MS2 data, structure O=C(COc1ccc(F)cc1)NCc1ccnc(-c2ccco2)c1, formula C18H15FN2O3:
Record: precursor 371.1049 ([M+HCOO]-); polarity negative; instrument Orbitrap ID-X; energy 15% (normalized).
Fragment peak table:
INTENSE [over 30%]: m/z 44.9976 325.0992 [C18H14FN2O3-]
MODERATE [5 to 30%]: m/z 111.0247 [C6H4FO-] 267.0934
